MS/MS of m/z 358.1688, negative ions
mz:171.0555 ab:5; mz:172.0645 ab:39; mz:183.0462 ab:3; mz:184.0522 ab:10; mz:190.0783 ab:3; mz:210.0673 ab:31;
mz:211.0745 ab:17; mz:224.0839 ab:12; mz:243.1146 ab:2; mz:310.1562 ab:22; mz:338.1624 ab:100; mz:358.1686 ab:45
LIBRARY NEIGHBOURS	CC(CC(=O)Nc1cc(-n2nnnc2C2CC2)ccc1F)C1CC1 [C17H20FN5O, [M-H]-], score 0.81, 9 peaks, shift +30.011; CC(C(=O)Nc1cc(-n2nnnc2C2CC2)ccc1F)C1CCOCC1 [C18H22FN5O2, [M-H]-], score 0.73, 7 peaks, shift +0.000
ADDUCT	[M-H]-
NEUTRAL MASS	359.1758
CANDIDATE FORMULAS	C18H22FN5O2 (+0.9 ppm), C17H26FNO6 (+4.6 ppm), C11H27F2N7S2 (+6.5 ppm), C13H28F2N3O4P (-6.9 ppm), C12H29N3O7S (+9.6 ppm); 51 CHNOPSFCl formulas within 10 ppm
FORMULA	C18H22FN5O2
FRAGMENTS	338.1624 C18H20N5O2-; 211.0745 C14H11O2-
RDBE	10
SMILES	O=C(CCC1CCCOC1)Nc1cc(-n2nnnc2C2CC2)ccc1F
INSTRUMENT	Bruker timsTOF Pro 2
COLLISION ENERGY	20/40/60 eV combined
CCS	198.0
